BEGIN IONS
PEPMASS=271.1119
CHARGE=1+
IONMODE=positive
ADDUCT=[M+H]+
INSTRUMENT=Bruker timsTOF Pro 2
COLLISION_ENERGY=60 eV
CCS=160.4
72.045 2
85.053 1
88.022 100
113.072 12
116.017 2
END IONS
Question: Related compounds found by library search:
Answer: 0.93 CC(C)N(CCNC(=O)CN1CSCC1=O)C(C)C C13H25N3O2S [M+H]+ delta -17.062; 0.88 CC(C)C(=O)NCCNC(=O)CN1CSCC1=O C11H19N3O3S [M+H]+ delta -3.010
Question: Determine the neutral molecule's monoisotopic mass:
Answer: 270.1038
Question: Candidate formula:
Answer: C12H18N2O3S
Question: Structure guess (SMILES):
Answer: O=C1CSCN1CC(=O)N1CCOCC1C1CC1
Question: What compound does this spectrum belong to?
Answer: 3-[2-(3-cyclopropylmorpholin-4-yl)-2-oxoethyl]-1,3-thiazolidin-4-one
